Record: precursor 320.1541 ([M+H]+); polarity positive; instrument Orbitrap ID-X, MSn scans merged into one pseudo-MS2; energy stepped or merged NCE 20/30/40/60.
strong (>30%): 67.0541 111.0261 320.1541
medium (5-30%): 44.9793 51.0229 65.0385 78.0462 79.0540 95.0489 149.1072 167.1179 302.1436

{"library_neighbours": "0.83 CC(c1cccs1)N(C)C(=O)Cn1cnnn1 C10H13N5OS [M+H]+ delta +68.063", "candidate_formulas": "C9H20F3N5O4 (+0.3 ppm), C15H21N5OS (+0.4 ppm), C14H25NO5S (+4.6 ppm); 17 CHNOPSFCl formulas within 5 ppm", "formula": "C15H21N5OS", "fragments": "302.1436 C15H20N5S+; 111.0261 C6H7S+; 95.0489 C6H7O+; 79.0540 C6H7+; 67.0541 C5H7+", "smiles": "OC1CCC2CN(c3nnnn3CCc3cccs3)CC2C1"}
